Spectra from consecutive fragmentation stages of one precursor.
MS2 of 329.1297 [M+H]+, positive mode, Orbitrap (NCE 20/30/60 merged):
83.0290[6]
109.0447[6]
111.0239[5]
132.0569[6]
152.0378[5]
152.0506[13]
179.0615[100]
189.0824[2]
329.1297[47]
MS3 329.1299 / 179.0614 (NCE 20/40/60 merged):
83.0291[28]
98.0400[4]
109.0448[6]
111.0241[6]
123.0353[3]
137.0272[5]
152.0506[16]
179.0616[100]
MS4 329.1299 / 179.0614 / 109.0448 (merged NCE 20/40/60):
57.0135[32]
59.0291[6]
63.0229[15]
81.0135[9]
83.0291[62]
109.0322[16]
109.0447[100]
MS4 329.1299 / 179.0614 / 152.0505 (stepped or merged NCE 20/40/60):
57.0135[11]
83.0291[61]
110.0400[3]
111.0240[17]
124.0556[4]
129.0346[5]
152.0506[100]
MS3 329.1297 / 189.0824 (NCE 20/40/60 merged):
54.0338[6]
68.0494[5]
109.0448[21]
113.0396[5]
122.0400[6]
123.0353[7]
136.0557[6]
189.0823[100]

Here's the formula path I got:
C18H18FN2O3+, minus C9H10O2 gives C9H8FN2O+, minus CHN gives C8H7FNO+
C18H18FN2O3+, minus C7H8O3 gives C11H10FN2+
formula	C18H17FN2O3
smiles	COc1ccc(C2CN(c3nc4ccc(F)cc4o3)CCO2)cc1
